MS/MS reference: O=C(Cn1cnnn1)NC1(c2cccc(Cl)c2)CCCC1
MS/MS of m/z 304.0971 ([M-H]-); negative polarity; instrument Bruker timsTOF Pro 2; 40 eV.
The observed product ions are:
| m/z | rel. int. | ion |
|---|---|---|
| 80.025 | 10 |  |
| 82.066 | 7 | C5H8N- |
| 98.036 | 100 |  |
| 110.998 | 2 |  |
| 164.082 | 4 |  |
| 192.059 | 5 | C11H11ClN- |
| 219.070 | 3 |  |
| 258.081 | 4 |  |
| 276.092 | 5 |  |
Collision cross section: 170.5
